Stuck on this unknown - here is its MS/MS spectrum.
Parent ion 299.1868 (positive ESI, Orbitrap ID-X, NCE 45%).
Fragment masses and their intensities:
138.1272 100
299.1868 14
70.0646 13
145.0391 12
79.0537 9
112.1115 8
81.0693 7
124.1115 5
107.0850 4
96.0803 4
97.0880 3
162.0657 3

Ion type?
[M+H]+
What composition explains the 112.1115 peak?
C7H14N+
Fragment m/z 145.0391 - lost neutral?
C9H18N2
Give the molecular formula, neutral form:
C17H22N4O
RDB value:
9
Substructures:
amide, tertiary amine, benzene ring, piperidine, pyrazole
Molecular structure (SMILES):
CN1C2CCCC1CC(NC(=O)c1n[nH]c3ccccc13)C2
